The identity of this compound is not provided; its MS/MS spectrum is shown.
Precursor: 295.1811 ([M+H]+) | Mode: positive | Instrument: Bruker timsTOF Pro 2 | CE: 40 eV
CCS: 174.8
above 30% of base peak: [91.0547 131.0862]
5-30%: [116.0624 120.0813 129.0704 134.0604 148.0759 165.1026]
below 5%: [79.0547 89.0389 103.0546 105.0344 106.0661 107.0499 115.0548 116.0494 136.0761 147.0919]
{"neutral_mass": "294.1732", "precursor_ion": "C19H23N2O+", "fragments": "165.1026 C9H13N2O+; 148.0759 C9H10NO+; 134.0604 C8H8NO+; 131.0862 C10H11+; 129.0704 C10H9+; 120.0813 C8H10N+; 116.0624 C9H8+; 91.0547 C7H7+", "formula": "C19H22N2O", "rdbe": "10", "smiles": "CN(C(=O)c1ccc(CN)cc1)C1CCc2ccccc2C1"}
